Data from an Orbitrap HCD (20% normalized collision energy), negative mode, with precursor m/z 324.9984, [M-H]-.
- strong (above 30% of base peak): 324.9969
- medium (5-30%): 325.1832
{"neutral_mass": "326.0055", "formula": "C16H11BrN2O"}
